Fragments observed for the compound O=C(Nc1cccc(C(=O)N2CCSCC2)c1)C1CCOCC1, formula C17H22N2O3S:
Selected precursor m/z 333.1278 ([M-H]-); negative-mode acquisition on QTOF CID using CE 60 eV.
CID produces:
161.072 / 1.00 "C9H9N2O-"
134.061 / 0.59 "C8H8NO-"
92.051 / 0.39 "C6H6N-"
128.072 / 0.10 "C6H10NO2-"
146.048 / 0.07 "C8H6N2O-"
159.058 / 0.05 "C9H7N2O-"
221.075 / 0.04 "C11H13N2OS-"
118.029 / 0.04 "C7H4NO-"
118.066 / 0.03 "C8H8N-"
187.051 / 0.03 "C10H7N2O2-"
Collision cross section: 184.5
